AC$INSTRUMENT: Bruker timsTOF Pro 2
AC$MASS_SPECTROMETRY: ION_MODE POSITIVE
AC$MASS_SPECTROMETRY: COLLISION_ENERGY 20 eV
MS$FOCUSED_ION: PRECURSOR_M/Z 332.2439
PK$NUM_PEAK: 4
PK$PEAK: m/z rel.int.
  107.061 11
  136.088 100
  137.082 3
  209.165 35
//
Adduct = [M+H]+
Formula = C18H29N5O
Fragments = 209.165 C12H21N2O+, 136.088 C7H10N3+, 107.061 C6H7N2+
Smiles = C1CCCC(N2CCC(N(C)Cc3cnn4c3CNCC4)C2=O)C1
